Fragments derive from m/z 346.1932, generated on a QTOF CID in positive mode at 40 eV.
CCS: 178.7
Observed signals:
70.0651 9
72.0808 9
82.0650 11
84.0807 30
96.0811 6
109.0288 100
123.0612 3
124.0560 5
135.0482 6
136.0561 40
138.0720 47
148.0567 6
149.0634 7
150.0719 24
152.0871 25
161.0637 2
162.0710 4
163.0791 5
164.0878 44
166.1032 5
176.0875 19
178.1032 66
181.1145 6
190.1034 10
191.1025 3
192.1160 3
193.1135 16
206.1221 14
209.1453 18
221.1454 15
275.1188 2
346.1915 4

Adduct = [M+H]+
Neutral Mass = 345.1853
Precursor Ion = C19H25FN3O2+
Formula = C19H24FN3O2
Rdbe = 9
Groups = amide, tertiary amine, aniline nitrogen, benzene ring, furan, aryl fluoride
Smiles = Cc1ccc(C(=O)NCc2cc(F)ccc2N2CCCN(C)CC2)o1
Name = N-{[5-fluoro-2-(4-methyl-1,4-diazepan-1-yl)phenyl]methyl}-5-methylfuran-2-carboxamide
